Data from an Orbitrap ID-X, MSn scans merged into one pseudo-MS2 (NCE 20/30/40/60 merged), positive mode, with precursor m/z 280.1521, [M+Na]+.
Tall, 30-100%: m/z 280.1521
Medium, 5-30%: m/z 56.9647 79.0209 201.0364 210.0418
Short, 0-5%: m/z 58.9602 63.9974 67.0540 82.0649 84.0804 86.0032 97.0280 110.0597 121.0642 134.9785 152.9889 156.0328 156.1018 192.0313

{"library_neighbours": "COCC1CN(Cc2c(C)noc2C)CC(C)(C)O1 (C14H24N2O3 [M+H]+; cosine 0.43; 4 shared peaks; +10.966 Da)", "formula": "C13H23NO4", "fragments": "84.0804 C5H10N+", "diagnostic_ions": "84.0804 = tetrahydropyridinium (piperidine type)", "smiles": "C(=O)(C(CC)C(=O)OC)N1CCC(C)C(OC)C1"}
